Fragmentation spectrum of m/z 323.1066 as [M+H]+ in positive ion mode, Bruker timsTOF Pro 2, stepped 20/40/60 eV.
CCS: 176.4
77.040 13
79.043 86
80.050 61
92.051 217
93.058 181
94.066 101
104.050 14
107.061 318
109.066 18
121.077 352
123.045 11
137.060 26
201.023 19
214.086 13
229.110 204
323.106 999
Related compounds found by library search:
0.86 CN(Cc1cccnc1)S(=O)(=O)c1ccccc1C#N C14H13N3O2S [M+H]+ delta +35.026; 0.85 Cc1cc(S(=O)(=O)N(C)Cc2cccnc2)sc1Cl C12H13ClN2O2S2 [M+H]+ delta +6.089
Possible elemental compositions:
C15H18N2O4S (+1.8 ppm), C8H13ClF2N10 (+3.7 ppm), C11H17F2N4O3P (-4.1 ppm), C14H21F2O2PS (+7.9 ppm), C15H15FN2O5 (+8.8 ppm); 68 CHNOPSFCl formulas within 10 ppm
What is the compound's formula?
C15H18N2O4S
Give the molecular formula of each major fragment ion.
121.077 C7H9N2+; 107.061 C6H7N2+; 94.066 C6H8N+; 93.058 C6H7N+; 92.051 C6H6N+
Equivalents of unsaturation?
8
Q: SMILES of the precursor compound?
COc1ccc(OC)c(S(=O)(=O)N(C)Cc2cccnc2)c1
Compound:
2,5-dimethoxy-N-methyl-N-[(pyridin-3-yl)methyl]benzene-1-sulfonamide
